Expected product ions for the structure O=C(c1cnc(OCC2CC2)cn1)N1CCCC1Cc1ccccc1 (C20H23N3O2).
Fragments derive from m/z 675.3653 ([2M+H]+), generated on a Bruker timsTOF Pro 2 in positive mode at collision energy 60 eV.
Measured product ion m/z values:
abundant (> 30 %) | 123.0187 [C5H3N2O2+]; 145.1010 [C11H13+]; 152.0456 [C6H6N3O2+]; 177.0660 [C9H9N2O2+]; 284.1397 [C16H18N3O2+]
less abundant (5–30 %) | 91.0553 [C7H7+]; 140.0459; 162.1286 [C11H16N+]; 194.0941 [C9H12N3O2+]; 206.0922 [C10H12N3O2+]; 338.1870 [C20H24N3O2+]
low abundance (≤ 5 %) | 95.0251 [C4H3N2O+]; 160.1119 [C11H14N+]; 266.1286 [C16H16N3O+]
CCS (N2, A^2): 261.3
